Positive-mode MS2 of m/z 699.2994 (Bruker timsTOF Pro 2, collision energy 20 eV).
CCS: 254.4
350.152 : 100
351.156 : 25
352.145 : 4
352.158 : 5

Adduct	[2M+H]+
Formula	C17H23N3O3S
Precursor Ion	C34H47N6O6S2+
